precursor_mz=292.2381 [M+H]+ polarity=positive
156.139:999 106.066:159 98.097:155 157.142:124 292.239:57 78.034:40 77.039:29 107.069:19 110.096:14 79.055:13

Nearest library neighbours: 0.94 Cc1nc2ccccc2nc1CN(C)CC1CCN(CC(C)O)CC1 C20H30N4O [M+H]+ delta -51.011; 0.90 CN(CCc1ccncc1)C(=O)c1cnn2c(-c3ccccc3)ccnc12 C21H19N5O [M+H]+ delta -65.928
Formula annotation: C17H29N3O
Annotate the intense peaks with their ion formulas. 156.139 C9H18NO+; 106.066 C7H8N+; 98.097 C6H12N+
Molecular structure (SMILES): CC(O)CN1CCC(CN(C)C(C)c2cccnc2)CC1
MS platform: Bruker timsTOF Pro 2
Which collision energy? stepped 20/40/60 eV
Collision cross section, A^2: 167.7
